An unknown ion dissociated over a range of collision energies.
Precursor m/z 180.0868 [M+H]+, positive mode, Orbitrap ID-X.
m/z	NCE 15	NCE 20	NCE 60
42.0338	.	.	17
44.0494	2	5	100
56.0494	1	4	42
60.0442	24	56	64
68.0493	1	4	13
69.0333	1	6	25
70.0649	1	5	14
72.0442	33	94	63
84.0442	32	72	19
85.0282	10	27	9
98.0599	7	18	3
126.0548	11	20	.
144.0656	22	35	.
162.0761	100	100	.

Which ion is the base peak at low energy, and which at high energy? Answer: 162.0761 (C6H12NO4+) and 44.0494 (C2H6N+), respectively.
Elemental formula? C6H13NO5. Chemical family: Organic oxygen compounds > Organooxygen compounds > Carbohydrates and carbohydrate conjugates. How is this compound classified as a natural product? Carbohydrates > Aminosugars and aminoglycosides. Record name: 2-Amino-2-Deoxy-D-Glucopyranose. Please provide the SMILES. NC1C(O)OC(CO)C(O)C1O. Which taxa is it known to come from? Escherichia coli.
